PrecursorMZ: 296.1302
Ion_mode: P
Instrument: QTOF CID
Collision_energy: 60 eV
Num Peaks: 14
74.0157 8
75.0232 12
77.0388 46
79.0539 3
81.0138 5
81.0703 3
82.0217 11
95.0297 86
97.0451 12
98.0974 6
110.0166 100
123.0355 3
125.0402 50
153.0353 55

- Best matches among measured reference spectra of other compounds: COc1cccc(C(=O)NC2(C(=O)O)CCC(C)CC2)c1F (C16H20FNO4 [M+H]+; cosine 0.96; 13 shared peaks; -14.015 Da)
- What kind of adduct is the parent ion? [M+H]+
- Possible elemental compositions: C15H18FNO4 (+3.2 ppm), C13H20F3NOS (+3.9 ppm), C11H23ClN3O2P (+4.3 ppm), C9H19FN5O3P (+6.7 ppm); 26 CHNOPSFCl formulas within 10 ppm
- Suggest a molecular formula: C15H18FNO4
- What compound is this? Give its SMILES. c1(F)c(OC)cccc1C(=O)NC1(C(=O)O)CCCCC1
